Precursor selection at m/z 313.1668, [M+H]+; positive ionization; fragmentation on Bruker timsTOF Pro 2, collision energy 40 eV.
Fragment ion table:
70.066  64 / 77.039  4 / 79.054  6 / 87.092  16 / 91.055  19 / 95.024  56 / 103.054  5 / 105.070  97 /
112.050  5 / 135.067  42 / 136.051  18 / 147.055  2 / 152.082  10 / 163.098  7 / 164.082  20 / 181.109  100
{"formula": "C17H20N4O2", "groups": "amide, benzene ring, pyrrolidine, pyrazole", "smiles": "O=C(NC1CCN(C(=O)CCc2ccccc2)C1)c1cc[nH]n1"}
